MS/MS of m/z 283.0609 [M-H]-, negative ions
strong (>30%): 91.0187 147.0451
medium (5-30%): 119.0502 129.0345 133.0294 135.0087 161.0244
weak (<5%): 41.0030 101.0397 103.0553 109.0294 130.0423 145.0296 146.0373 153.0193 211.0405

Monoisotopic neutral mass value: 284.0685. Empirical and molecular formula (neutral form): C16H12O5. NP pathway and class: Shikimates and Phenylpropanoids > Flavonoids > Aurones. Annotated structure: O=C1C(=Cc2ccc(O)c(O)c2)COc2cc(O)ccc21. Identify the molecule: Sappanone a. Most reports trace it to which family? Fabaceae. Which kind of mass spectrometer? Orbitrap ID-X. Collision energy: 60% (normalized).
